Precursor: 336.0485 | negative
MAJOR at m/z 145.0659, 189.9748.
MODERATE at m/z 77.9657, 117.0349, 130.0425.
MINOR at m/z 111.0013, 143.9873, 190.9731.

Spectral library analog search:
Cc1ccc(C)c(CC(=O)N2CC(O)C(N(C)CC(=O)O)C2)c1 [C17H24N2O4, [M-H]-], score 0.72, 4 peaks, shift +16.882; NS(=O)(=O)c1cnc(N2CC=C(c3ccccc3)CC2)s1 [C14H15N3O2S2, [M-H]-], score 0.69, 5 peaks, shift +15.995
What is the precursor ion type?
[M-H]-
Suggest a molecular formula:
C14H15N3O3S2
Composition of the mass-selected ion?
C14H14N3O3S2-
Major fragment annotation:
189.9748 C4H4N3O2S2-, 145.0659 C10H9O-, 117.0349 C8H5O-, 77.9657 NO2S-
Which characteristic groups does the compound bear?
phenol; sulfonamide; benzene ring; thiazole
Connectivity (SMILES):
NS(=O)(=O)c1cnc(N2CC=C(c3ccc(O)cc3)CC2)s1
MS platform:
Bruker timsTOF Pro 2
CE:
stepped 20/40/60 eV
CCS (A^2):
186.9
